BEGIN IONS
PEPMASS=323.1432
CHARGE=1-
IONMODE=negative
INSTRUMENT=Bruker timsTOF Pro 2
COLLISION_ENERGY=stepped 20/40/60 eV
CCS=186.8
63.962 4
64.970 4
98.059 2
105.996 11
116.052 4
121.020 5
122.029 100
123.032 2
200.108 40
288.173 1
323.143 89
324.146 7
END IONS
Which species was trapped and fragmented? [M-H]-
Anyone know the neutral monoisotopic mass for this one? 324.1508
Formula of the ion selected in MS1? C16H23N2O3S-
Annotate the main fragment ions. 200.108 C13H14NO-, 122.029 C3H8NO2S-, 121.020 C3H7NO2S-, 116.052 C8H6N-, 105.996 C2H4NO2S-, 64.970 HO2S-, 63.962 O2S-
m/z 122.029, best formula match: C3H8NO2S-
For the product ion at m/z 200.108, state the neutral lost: C3H9NO2S
What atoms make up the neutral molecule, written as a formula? C16H24N2O3S
Degree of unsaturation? 6
functional_groups: amide; sulfonamide; benzene ring
In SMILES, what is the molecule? C(=O)(NCc1ccccc1CS(=O)(=O)NC(C)C)C1CCC1
